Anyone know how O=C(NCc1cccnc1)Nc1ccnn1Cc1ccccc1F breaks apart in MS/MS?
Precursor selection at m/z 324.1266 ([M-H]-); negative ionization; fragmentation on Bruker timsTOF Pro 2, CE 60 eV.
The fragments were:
m/z 65.0147 intensité 24
m/z 116.0511 intensité 535
m/z 117.0459 intensité 63
m/z 140.0506 intensité 1000
m/z 141.0466 intensité 135
m/z 142.0665 intensité 794
m/z 168.0569 intensité 678
m/z 170.0716 intensité 147
